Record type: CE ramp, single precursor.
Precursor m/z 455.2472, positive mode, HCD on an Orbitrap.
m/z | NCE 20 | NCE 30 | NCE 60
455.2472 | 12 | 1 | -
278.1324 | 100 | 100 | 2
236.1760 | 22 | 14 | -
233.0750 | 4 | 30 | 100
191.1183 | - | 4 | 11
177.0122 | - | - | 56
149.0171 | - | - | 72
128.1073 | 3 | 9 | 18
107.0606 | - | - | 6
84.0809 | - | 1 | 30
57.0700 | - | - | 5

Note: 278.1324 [C14H20N3OS+] is the top peak at low CE, replaced by 233.0750 [C12H13N2OS+] once the energy is high.
- What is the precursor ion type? [M+H]+
- Note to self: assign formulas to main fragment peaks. 278.1324 C14H20N3OS+, 236.1760 C13H22N3O+, 233.0750 C12H13N2OS+, 191.1183 C11H15N2O+, 177.0122 C8H5N2OS+, 149.0171 C7H5N2S+, 128.1073 C7H14NO+, 84.0809 C5H10N+
- Chemical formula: C25H34N4O2S
- What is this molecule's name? Tenovin-6
- Translate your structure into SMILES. CN(C)CCCCC(=O)Nc1ccc(NC(=S)NC(=O)c2ccc(C(C)(C)C)cc2)cc1
